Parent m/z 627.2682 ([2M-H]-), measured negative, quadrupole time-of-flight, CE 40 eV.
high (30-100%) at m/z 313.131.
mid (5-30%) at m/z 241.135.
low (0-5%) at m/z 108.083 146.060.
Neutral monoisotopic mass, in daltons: 314.1379. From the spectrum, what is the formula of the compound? C16H18N4O3. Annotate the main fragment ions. 313.131 C16H17N4O3-. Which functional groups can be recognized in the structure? carboxylic acid, amide, benzene ring, piperidine. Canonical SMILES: O=C(O)c1ccc(C(=O)N2CCCC(Cn3ccnn3)C2)cc1.
